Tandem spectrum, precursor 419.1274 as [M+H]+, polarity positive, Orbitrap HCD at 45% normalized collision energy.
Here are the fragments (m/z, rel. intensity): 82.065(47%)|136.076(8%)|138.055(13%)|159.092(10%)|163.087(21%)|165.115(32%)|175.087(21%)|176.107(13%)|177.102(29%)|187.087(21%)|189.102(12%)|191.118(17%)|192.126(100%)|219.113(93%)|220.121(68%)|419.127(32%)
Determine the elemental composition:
C20H22N2O6S
Structure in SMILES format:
COc1cc(NS(=O)(=O)c2ccc3c(c2)OCCO3)ccc1N1CCCCC1=O
